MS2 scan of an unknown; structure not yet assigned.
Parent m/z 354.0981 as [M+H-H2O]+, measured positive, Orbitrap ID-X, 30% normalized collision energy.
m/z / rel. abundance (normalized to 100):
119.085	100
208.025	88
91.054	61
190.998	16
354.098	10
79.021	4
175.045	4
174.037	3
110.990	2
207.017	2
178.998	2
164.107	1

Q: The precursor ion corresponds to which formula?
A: C20H20NOS2+
Q: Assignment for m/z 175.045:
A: C10H9NS+
Q: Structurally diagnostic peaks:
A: 91.054 = benzyl/tropylium
Q: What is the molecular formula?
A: C20H21NO2S2
Q: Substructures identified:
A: amide; alcohol; benzene ring; thiophene
Q: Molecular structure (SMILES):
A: CCC(C(=O)NCc1ccc(C(O)c2ccsc2)s1)c1ccccc1
